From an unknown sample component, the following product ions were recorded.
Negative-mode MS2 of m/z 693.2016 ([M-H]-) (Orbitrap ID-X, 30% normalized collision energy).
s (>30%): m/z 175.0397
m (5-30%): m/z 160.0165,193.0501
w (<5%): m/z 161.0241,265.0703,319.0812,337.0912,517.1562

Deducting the [M-H]- adduct from the precursor gives 693.2016 + 1.0073 = 694.2089 Da.
Searched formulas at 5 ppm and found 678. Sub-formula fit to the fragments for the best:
C38H27FN8O5 0.0 ppm, 100%
C33H40Cl2F4O7 +0.2 ppm, 100%
C32H38O17 -2.9 ppm, 100%
Parsimony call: C32H38O17 (-2.9 ppm, RDBE 14) beats C38H27FN8O5, which covers the fragments equally but needs more heteroatom kinds.
Peak-by-peak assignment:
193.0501 C10H9O4-, loss of C22H28O13
175.0397 C10H7O3-, loss of C22H30O14
160.0165 C9H4O3-, loss of C23H33O14
Natural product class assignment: Shikimates and Phenylpropanoids; Phenylpropanoids (C6-C3)
Q: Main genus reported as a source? Smilax
Here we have helonioside A, C32H38O17, whose SMILES is COc1cc(C=CC(=O)OCC2OC(CO)(OC3OC(CO)C(O)C(O)C3O)C(OC(=O)C=Cc3ccc(O)c(OC)c3)C2O)ccc1O.
